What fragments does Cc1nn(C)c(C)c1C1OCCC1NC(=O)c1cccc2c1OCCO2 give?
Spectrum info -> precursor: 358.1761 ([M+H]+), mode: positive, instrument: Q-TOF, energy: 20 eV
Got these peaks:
111.0920 3 C6H11N2+
163.0397 94 C9H7O3+
178.1345 22 C10H16N3+
179.1183 4 C10H15N2O+
248.0924 100 C13H14NO4+
340.1651 4 C19H22N3O3+
358.1766 47 C19H24N3O4+
